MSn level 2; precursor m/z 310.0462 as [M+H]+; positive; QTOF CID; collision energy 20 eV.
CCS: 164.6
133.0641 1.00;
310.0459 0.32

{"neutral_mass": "309.0384", "candidate_formulas": "C7H8F5N3O5 (+1.7 ppm), C13H9F2N3O2S (+1.8 ppm), C10H7F4N3O4 (+5.4 ppm), C13H6F3N3O3 (+9.1 ppm); 67 CHNOPSFCl formulas within 10 ppm", "formula": "C13H9F2N3O2S", "groups": "aniline nitrogen, sulfonamide, benzene ring, imidazole, aryl fluoride", "smiles": "O=S(=O)(Nc1cccc2[nH]cnc12)c1cc(F)cc(F)c1"}
